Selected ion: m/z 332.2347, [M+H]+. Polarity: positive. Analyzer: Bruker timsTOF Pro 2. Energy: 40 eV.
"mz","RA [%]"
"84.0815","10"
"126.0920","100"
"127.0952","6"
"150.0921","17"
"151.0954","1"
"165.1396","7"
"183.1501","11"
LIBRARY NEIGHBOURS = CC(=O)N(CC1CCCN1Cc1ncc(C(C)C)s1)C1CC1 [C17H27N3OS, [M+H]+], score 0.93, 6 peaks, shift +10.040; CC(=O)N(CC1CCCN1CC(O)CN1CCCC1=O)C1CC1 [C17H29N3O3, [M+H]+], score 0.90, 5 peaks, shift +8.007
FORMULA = C19H29N3O2
FRAGMENTS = 183.1501 C10H19N2O+; 150.0921 C9H12NO+; 126.0920 C7H12NO+
SMILES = CC(=O)N(CC1CCCN1C(=O)c1cc(CC(C)C)c[nH]1)C1CC1
